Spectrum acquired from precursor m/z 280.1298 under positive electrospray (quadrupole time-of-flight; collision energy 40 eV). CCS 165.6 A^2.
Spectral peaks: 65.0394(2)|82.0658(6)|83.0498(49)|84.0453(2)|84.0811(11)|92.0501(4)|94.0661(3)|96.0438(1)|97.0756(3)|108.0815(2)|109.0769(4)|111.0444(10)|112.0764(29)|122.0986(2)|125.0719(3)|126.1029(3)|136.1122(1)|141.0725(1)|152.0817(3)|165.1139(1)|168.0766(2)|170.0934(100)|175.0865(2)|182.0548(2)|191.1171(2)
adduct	[M+H]+
neutral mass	279.1219
candidate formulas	C13H17N3O4 (+2.2 ppm), C11H14FN7O (-6.7 ppm), C14H18FN3S (+7.1 ppm); 18 CHNOPSFCl formulas within 10 ppm
formula	C13H17N3O4
fragments	170.0934 C7H12N3O2+; 112.0764 C6H10NO+; 111.0444 C6H7O2+; 109.0769 C6H9N2+; 92.0501 C6H6N+; 84.0811 C5H10N+; 83.0498 C5H7O+; 82.0658 C5H8N+
diagnostic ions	84.0811 = tetrahydropyridinium (piperidine type)
smiles	O=C(C1C2COCC21)N1CCC(c2n[nH]c(=O)o2)CC1
